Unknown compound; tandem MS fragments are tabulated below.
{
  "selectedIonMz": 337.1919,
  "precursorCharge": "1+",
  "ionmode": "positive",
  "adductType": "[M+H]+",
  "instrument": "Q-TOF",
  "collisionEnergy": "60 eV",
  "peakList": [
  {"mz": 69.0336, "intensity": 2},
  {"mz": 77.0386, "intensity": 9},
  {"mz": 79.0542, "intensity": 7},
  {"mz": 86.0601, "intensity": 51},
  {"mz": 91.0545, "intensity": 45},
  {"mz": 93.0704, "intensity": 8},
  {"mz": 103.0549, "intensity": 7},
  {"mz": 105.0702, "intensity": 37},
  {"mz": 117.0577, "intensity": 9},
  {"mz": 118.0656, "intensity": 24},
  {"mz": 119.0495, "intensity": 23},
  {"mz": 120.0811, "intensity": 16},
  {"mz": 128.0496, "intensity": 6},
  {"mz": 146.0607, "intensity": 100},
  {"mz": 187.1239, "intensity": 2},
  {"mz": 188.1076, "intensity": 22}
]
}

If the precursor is [M+H]+, then M = 337.1919 - 1.0073 = 336.1846 Da.
Formula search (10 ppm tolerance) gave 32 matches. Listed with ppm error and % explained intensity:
C18H25FN2O3 -0.9 ppm, 100%
C21H24N2O2 +2.5 ppm, 100%
C16H25ClN6 +5.1 ppm, 79%
C14H21FN8O +7.1 ppm, 100%
C18H28N2O2S -7.5 ppm, 100%
Coverage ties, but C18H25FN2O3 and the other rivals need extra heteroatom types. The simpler C21H24N2O2 is right (+2.5 ppm; RDBE 11).
Fragment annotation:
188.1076 C12H14NO+, loss of C9H11NO
146.0607 C9H8NO+, loss of C12H17NO
120.0811 C8H10N+, loss of C13H15NO2
118.0656 C8H8N+, loss of C13H17NO2
105.0702 C8H9+, loss of C13H16N2O2
91.0545 C7H7+, loss of C14H18N2O2; benzyl/tropylium
86.0601 C4H8NO+, loss of C17H17NO
Candidate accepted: O=C(CCc1ccccc1)NCCCC(=O)N1Cc2ccccc2C1, C21H24N2O2.
Other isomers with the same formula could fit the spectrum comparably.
